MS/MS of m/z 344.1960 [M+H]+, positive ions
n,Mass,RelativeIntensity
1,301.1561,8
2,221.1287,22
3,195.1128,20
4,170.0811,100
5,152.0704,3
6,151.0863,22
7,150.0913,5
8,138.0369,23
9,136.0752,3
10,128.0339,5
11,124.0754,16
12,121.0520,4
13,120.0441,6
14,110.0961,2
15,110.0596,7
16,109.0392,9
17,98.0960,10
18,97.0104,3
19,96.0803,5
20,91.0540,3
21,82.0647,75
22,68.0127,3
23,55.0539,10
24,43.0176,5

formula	C19H25N3O3
fragments	221.1287 C12H17N2O2+, 195.1128 C10H15N2O2+, 151.0863 C8H11N2O+, 124.0754 C7H10NO+, 82.0647 C5H8N+
smiles	c1cccc(OC)c1N1CCN(C(=O)c2nc(C(C)C)oc2C)CC1
name	1-(2-METHOXYPHENYL)-4-[5-METHYL-2-(PROPAN-2-YL)-1,3-OXAZOLE-4-CARBONYL]PIPERAZINE
instrument	Orbitrap ID-X
collision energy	NCE 60
